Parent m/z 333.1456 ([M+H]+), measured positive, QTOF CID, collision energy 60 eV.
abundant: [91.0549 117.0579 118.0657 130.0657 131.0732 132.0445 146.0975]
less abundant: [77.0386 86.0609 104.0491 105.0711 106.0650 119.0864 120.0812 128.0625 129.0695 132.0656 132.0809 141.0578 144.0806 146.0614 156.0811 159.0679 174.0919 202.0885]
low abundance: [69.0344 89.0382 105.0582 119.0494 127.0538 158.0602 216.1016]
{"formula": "C17H20N2O5", "smiles": "Cc1ccc(N2CCC(C(=O)N3CCOC(C(=O)O)C3)C2=O)cc1", "name": "4-[1-(4-methylphenyl)-2-oxopyrrolidine-3-carbonyl]morpholine-2-carboxylic acid"}
